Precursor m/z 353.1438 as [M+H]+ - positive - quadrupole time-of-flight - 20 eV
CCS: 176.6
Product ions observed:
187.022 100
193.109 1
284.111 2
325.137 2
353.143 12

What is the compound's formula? C19H20N4OS. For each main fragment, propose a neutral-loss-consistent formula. 187.022 C11H7OS+. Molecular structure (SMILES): O=C(c1sccc1-c1ccccc1)N1CCC(Cn2ccnn2)CC1.
